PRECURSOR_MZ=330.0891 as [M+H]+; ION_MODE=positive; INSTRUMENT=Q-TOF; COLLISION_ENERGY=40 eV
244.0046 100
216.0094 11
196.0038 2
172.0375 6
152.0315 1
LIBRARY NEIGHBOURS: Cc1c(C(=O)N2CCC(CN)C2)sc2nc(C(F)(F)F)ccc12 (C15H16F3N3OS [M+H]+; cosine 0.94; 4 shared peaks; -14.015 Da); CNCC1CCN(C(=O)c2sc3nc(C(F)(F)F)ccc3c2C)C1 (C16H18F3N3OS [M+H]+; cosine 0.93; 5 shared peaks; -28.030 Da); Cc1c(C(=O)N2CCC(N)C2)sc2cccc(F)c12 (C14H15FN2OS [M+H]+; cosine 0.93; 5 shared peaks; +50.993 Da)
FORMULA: C14H14F3N3OS
PRECURSOR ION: C14H15F3N3OS+
SMILES: Cc1c(C(=O)N2CCC(N)C2)sc2nc(C(F)(F)F)ccc12
NAME: (3S)-1-[3-methyl-6-(trifluoromethyl)thieno[2,3-b]pyridine-2-carbonyl]pyrrolidin-3-amine
